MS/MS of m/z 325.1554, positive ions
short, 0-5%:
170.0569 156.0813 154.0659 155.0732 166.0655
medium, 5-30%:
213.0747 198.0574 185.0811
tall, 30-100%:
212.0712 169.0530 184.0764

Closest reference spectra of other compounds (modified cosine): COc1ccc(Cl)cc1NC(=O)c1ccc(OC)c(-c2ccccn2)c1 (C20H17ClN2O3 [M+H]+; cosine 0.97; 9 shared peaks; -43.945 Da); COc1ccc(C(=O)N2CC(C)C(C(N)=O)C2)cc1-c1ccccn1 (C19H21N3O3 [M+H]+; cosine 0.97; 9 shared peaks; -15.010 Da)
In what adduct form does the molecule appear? [M+H]+
Candidate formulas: C11H22ClFN6O2 (+1.4 ppm), C19H20N2O3 (+2.3 ppm), C11H21F5N2O3 (+2.7 ppm), C7H20F4N8S (+4.2 ppm), C14H26FO5P (-6.4 ppm); 42 CHNOPSFCl formulas within 10 ppm
Formula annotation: C19H20N2O3
Elucidated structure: COc1ccc(C(=O)N2CC(O)C3(CC3)C2)cc1-c1ccccn1
Name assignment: 5-[4-methoxy-3-(pyridin-2-yl)benzoyl]-5-azaspiro[2.4]heptan-7-ol
Instrument: Bruker timsTOF Pro 2
Collision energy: 40 eV
CCS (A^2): 185.2
